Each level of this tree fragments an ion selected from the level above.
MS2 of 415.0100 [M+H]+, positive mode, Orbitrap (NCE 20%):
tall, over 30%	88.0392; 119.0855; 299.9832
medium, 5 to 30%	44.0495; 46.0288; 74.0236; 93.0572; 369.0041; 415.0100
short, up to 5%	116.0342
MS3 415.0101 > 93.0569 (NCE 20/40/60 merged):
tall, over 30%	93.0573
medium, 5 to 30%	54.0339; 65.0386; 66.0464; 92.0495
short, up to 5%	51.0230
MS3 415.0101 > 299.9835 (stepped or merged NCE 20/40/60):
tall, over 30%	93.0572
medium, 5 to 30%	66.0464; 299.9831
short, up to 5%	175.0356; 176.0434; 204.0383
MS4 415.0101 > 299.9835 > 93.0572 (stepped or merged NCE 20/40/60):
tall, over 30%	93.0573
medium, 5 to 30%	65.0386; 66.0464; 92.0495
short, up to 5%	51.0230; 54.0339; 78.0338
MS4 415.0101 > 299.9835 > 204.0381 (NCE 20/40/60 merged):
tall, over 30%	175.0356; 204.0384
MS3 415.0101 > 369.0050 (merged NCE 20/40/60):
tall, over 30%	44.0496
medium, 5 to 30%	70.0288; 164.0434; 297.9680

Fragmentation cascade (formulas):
C16H14BrF2N2O4+ -(C10H7BrF2NO4)-> C6H7N+
C16H14BrF2N2O4+ -(C4H5NO3)-> C12H9BrF2NO+ -(C6H2BrF2O)-> C6H7N+
C16H14BrF2N2O4+ -(C4H5NO3)-> C12H9BrF2NO+ -(BrH3N)-> C12H6F2O+
C16H14BrF2N2O4+ -(CH2O2)-> C15H12BrF2N2O2+
Which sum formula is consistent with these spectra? C16H13BrF2N2O4. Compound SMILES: NC(CC(=O)Nc1ccc(Oc2cc(F)c(F)cc2Br)cc1)C(=O)O.
